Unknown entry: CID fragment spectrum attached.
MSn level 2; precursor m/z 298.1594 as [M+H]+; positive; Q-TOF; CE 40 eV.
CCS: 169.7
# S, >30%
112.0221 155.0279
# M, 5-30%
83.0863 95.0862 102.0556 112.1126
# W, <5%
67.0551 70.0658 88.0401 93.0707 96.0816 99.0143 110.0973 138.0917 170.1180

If [M+H]+ is correct, the neutral compound is 298.1594 - 1.0073 = 297.1521 Da.
21 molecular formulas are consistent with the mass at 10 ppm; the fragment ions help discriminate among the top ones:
C14H23N3O2S +3.5 ppm, 100%
C12H25FNO4P +5.4 ppm, 69%
C9H24ClN7S +6.3 ppm, 63%
C11H21F2N3O4 +7.1 ppm, 69%
Chosen: C14H23N3O2S. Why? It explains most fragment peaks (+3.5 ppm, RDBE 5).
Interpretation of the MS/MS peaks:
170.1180 C9H16NO2+, loss of C5H8N2S
155.0279 C6H7N2OS+, loss of C8H17NO
138.0917 C8H12NO+, loss of C6H12N2OS
112.1126 C7H14N+, loss of C7H10N2O2S
112.0221 C5H6NS+, loss of C9H18N2O2
95.0862 C7H11+, loss of C7H13N3O2S
83.0863 C6H11+, loss of C8H13N3O2S
Interpreted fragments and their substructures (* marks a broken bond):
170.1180 *C(=O)N1CCCC(C)(OC)CC1
155.0279 *C(=O)NCCc1nccs1
138.0917 *C(=O)N1CCCC(*)(C)CC1
112.1126 *N1CCCC(*)(C)CC1
Candidate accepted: COC1(C)CCCN(C(=O)NCCc2nccs2)CC1, C14H23N3O2S.
